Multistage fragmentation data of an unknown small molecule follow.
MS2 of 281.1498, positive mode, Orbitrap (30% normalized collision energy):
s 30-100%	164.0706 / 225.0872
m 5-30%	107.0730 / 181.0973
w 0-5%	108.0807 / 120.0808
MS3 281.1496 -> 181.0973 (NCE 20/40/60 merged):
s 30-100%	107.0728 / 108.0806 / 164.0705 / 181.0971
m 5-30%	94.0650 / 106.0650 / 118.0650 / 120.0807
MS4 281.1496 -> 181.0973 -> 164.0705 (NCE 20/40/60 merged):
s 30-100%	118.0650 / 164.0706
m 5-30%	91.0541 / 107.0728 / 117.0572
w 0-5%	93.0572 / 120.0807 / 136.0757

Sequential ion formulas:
C14H21N2O4+ -(C5H8O2)-> C9H13N2O2+ -(H3N)-> C9H10NO2+
Question: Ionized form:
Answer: [M+H]+
Question: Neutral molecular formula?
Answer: C14H20N2O4
Question: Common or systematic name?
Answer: (S)-2-((tert-Butoxycarbonyl)amino)-3-(2-methylpyridin-4-yl)propanoic acid
Question: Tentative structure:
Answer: Cc1cc(CC(NC(=O)OC(C)(C)C)C(=O)O)ccn1
